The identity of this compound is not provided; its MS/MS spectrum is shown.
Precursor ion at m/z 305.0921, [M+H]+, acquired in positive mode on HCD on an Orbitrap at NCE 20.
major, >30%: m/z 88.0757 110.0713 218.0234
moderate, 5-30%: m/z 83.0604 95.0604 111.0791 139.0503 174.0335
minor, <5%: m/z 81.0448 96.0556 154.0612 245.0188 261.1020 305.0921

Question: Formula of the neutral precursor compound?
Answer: C10H16N4O5S
Question: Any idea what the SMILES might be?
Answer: Cn1nccc1C(NS(=O)(=O)N1CCOCC1)C(=O)O
